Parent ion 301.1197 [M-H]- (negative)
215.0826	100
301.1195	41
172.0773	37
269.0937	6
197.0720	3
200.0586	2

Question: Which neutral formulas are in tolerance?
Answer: C8H20ClFN6O3 (+0.1 ppm), C16H18N2O4 (+1.1 ppm), C12H25F2O2PS (-3.7 ppm), C19H17F3 (-4.2 ppm), C9H23N2O7P (+8.9 ppm); 41 CHNOPSFCl formulas within 10 ppm
Question: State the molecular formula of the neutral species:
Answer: C16H18N2O4
Question: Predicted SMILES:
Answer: COC(=O)CCNC(=O)c1c[nH]cc1-c1cccc(OC)c1
Question: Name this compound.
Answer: methyl 3-{[4-(3-methoxyphenyl)-1H-pyrrol-3-yl]formamido}propanoate
Question: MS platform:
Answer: Bruker timsTOF Pro 2
Question: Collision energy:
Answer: 20 eV
Question: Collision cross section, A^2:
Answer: 174.9
